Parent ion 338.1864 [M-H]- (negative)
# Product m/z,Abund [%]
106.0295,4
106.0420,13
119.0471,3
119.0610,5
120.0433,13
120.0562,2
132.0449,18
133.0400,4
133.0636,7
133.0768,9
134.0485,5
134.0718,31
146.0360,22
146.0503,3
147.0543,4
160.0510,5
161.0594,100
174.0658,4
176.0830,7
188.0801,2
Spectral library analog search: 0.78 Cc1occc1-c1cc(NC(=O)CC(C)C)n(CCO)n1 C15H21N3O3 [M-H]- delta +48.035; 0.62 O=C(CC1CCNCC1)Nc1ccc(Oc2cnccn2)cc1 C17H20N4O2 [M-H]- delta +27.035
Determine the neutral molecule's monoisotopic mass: 339.1947
Top-ranked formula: C20H25N3O2
Product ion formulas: 176.0830 C9H10N3O-; 134.0718 C7H8N3-; 133.0768 C8H9N2-; 132.0449 C8H6NO-; 106.0420 C5H4N3-
double_bond_equivalents: 10
State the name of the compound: 2-[3-(2-methylfuran-3-yl)-5-{[(2,4,5-trimethylphenyl)methyl]amino}-1H-pyrazol-1-yl]ethan-1-ol
Inferred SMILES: Cc1cc(C)c(CNc2cc(-c3ccoc3C)nn2CCO)cc1C
Instrument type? Bruker timsTOF Pro 2
CE: 60 eV
Collision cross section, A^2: 193.6
